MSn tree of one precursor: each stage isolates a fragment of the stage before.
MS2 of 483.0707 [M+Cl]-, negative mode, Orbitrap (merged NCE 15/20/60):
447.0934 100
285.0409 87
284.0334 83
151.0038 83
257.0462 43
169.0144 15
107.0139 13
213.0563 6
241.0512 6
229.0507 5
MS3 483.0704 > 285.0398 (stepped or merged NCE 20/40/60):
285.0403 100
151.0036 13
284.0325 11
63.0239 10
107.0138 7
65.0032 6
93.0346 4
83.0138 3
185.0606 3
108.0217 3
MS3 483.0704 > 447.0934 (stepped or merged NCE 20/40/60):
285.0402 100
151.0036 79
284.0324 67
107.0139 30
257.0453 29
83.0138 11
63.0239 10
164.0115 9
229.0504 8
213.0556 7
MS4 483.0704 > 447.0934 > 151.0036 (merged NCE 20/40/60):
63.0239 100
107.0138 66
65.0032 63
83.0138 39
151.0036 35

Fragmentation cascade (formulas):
C21H20ClO11- -(C6H11ClO5)-> C15H9O6-
C21H20ClO11- -(ClH)-> C21H19O11-
FORMULA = C21H20O11
NP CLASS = Shikimates and Phenylpropanoids / Flavonoids
SMILES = O=c1c(O)c(-c2ccc(O)cc2)oc2cc(OC3OC(CO)C(O)C(O)C3O)cc(O)c12
REPORTED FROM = Sedum sarmentosum, Maclura pomifera and others
